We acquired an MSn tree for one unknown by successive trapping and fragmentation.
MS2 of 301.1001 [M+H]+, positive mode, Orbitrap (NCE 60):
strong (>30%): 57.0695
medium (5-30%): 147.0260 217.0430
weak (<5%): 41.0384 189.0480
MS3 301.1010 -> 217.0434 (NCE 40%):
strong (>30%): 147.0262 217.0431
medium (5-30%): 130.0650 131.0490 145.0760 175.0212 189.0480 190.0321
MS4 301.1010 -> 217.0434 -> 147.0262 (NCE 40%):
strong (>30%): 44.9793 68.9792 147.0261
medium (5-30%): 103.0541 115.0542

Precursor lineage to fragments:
C16H17N2O2S+ -(C5H8O)-> C11H9N2OS+
Formula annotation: C16H16N2O2S. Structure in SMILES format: CC(C)(C)C(=O)Nc1nc(-c2cc3ccccc3o2)cs1.
